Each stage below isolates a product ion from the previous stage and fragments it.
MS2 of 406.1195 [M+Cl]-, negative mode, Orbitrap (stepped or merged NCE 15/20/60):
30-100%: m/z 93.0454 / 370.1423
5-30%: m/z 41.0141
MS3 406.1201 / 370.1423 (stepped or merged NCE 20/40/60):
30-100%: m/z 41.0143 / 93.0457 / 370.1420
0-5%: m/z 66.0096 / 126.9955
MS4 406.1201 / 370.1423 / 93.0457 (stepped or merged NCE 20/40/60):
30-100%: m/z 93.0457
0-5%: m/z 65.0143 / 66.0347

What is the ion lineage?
C19H22Cl2N5O-, minus ClH gives C19H21ClN5O-, minus C14H16ClN3O gives C5H5N2-
1. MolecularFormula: C19H22ClN5O
2. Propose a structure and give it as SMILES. N#CNC(=NCCCCCCOc1ccc(Cl)cc1)Nc1ccncc1
